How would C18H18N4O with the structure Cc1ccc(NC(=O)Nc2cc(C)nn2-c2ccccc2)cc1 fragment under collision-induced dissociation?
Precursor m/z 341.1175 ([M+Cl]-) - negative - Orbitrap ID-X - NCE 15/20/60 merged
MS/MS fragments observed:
65.0143|0.03; 106.0663|0.21 <C7H8N->; 172.0874|0.90 <C10H10N3->; 305.1398|1.00 <C18H17N4O->
